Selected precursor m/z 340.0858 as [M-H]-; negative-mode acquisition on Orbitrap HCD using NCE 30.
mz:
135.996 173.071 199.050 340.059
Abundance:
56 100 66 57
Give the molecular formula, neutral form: C18H16ClN3O2
Resolved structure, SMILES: c1cocc1-c1ccc(CNC(=O)NCc2ccc(Cl)cc2)cn1
